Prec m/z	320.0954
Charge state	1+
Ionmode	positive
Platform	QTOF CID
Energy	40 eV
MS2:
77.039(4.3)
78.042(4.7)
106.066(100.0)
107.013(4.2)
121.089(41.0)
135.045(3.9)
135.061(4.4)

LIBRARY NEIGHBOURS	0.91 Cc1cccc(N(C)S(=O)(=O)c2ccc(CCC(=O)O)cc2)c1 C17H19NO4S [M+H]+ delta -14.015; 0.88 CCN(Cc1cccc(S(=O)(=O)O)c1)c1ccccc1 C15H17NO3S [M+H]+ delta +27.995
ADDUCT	[M+H]+
CANDIDATE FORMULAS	C10H16F3NO7 (+0.7 ppm), C16H17NO4S (+0.9 ppm), C14H19F2NOS2 (+1.6 ppm), C12H19ClN3O3P (+9.0 ppm); 57 CHNOPSFCl formulas within 10 ppm
FORMULA	C16H17NO4S
PRECURSOR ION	C16H18NO4S+
SMILES	C(C)N(c1ccccc1)S(=O)(=O)c1ccc2c(c1)OCCO2
